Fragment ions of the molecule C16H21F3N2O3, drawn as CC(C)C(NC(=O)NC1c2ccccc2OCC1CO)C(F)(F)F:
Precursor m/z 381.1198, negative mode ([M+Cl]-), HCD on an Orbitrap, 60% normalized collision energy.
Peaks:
mass/charge	RA	Annotation
41.9980	54	CNO-
44.9977	31
93.0340	28	C6H5O-
118.0292	16	C7H4NO-
120.0448	27	C7H6NO-
148.0396	100
148.0758	27
